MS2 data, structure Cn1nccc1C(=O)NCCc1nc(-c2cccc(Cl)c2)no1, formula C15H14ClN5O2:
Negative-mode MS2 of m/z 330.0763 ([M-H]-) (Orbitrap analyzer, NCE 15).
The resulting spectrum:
**major (over 30%)** 124.0515; 193.0176
**moderate (5 to 30%)** 41.9981
**minor (up to 5%)** 56.0138; 330.0782
